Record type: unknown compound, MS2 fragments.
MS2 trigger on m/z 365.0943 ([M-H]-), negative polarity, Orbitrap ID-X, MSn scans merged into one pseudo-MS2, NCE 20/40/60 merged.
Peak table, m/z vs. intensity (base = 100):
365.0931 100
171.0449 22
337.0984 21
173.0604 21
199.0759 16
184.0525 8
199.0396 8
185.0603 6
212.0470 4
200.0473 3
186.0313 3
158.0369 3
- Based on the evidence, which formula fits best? C22H19ClO3
- What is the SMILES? O=C1C(=O)c2ccccc2C(O)=C1C1CCC(c2ccc(Cl)cc2)CC1
- Can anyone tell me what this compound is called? Atovaquone
